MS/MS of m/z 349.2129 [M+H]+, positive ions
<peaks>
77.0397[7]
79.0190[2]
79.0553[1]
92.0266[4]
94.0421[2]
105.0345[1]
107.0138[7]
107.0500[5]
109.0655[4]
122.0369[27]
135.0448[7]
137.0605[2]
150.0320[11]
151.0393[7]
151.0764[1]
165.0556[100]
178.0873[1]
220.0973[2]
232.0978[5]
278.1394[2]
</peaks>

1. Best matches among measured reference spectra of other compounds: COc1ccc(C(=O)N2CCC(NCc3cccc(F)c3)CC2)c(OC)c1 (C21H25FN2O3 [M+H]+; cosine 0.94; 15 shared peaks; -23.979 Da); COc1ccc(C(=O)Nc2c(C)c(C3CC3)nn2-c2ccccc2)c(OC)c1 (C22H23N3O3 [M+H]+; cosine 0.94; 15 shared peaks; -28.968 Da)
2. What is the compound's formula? C19H28N2O4
3. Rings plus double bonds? 7
4. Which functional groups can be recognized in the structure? amide; methoxy; tertiary amine; benzene ring; pyrrolidine
5. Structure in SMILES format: N1(CC2CC(OC)CN2C(=O)c2ccc(OC)cc2OC)CCCC1
6. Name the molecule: (2S,4S)-1-(2,4-dimethoxybenzoyl)-4-methoxy-2-[(pyrrolidin-1-yl)methyl]pyrrolidine
7. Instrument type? Bruker timsTOF Pro 2
8. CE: 60 eV
9. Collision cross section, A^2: 184.8
